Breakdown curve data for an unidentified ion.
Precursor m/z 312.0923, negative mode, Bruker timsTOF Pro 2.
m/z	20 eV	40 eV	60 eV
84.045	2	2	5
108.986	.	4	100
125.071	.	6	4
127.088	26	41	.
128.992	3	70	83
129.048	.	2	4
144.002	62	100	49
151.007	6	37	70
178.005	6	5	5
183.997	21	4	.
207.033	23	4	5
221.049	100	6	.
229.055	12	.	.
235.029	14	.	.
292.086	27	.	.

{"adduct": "[M-H]-", "fragments": "292.086 C14H15ClN3O2-, 235.029 C11H8ClN2O2-, 229.055 C10H11ClFN2O-, 221.049 C11H10ClN2O-, 207.033 C10H8ClN2O-, 183.997 C8H4ClFNO-, 144.002 C6H4ClFN-, 128.992 C6H3ClF-", "formula": "C14H17ClFN3O2", "smiles": "CN(CC(=O)NC1CC1)C(=O)CNc1ccc(Cl)cc1F"}
